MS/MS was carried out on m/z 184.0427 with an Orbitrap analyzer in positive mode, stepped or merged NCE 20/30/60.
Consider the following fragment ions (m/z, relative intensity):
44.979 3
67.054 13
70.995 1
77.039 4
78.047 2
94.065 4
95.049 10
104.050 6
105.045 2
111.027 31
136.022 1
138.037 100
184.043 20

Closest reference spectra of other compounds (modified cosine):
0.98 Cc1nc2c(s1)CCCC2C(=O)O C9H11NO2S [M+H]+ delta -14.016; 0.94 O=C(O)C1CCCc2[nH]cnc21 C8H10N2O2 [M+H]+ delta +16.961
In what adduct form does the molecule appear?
[M+H]+
From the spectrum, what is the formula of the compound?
C8H9NO2S
Fragmentation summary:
138.037 C7H8NS+; 111.027 C6H7S+; 67.054 C5H7+
Structural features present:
carboxylic acid, thiazole
Proposed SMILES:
O=C(O)C1CCCc2scnc21
